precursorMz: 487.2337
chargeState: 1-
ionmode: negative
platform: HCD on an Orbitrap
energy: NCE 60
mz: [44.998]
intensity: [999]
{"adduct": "[M+HCOO]-", "neutral_mass": "442.2355", "candidate_formulas": "C26H34O6 (-0.1 ppm), C23H35FO7 (-2.7 ppm), C23H26N10 (+3.0 ppm); 55 CHNOPSFCl formulas within 5 ppm", "formula": "C26H34O6", "fragments": "44.998 CHO2-", "rdbe": "10", "np_class": "Shikimates and Phenylpropanoids; Coumarins; Simple coumarins", "smiles": "CC(=O)OC1CCC2(C)C(COc3ccc4ccc(=O)oc4c3)C(C)(O)CCC2C1(C)C", "name": "3-O-Acetylepisamarcandin"}
